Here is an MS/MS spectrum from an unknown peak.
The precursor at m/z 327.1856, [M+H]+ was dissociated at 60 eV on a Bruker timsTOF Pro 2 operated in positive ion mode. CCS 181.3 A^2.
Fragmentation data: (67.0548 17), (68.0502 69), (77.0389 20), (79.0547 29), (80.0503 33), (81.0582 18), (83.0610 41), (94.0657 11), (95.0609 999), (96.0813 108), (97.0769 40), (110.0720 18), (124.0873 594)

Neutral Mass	326.1776
Precursor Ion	C15H27N4O2S+
Fragments	124.0873 C6H10N3+; 96.0813 C6H10N+; 95.0609 C5H7N2+; 83.0610 C4H7N2+; 68.0502 C4H6N+
Formula	C15H26N4O2S
Rdbe	5
Groups	sulfonamide; piperidine; pyrrolidine; pyrazole
Smiles	CC(C)CN(Cc1cnn(C)c1)S(=O)(=O)N1CC2CCC1C2
Name	N-[(1-methyl-1H-pyrazol-4-yl)methyl]-N-(2-methylpropyl)-2-azabicyclo[2.2.1]heptane-2-sulfonamide
